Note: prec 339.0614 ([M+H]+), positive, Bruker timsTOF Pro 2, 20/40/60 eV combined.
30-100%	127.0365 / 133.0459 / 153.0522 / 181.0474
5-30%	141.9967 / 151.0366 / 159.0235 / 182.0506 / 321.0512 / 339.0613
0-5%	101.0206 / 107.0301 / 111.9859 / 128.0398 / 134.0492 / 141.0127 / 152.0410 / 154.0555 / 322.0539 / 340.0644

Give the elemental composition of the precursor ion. C15H13F2N2O3S+. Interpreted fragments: 321.0512 C15H11F2N2O2S+; 153.0522 C9H7F2+; 151.0366 C9H5F2+; 127.0365 C7H5F2+. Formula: C15H12F2N2O3S. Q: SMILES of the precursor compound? O=C(O)c1csc(CNC(=O)C2CC2c2c(F)cccc2F)n1.
